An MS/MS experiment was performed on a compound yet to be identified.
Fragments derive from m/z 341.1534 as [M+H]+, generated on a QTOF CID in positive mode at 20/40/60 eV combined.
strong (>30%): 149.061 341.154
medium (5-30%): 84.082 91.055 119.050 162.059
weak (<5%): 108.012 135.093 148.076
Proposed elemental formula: C16H24N2O4S. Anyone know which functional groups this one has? ester; methoxy; tertiary amine; sulfonamide; benzene ring; piperidine. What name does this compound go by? methyl 2-{[(1-methanesulfonylpiperidin-4-yl)(methyl)amino]methyl}benzoate. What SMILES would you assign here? COC(=O)c1ccccc1CN(C)C1CCN(S(C)(=O)=O)CC1.
